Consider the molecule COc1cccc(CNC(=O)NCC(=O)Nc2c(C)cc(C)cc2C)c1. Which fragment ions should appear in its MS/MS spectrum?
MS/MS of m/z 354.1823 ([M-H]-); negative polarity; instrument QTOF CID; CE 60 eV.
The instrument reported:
191.1202 (16), 173.1084 (51), 157.0900 (24), 144.0817 (45), 134.0977 (100)
CCS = 186.1
